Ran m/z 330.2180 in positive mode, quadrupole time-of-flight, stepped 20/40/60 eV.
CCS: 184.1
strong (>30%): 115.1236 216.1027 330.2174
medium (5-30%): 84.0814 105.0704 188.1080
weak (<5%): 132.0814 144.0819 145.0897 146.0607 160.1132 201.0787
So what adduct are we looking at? [M+H]+
Which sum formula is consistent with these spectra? C19H27N3O2
Q: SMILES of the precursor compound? CNCC1CCN(C(=O)C2CCN(c3cc(C)cc(C)c3)C2=O)C1
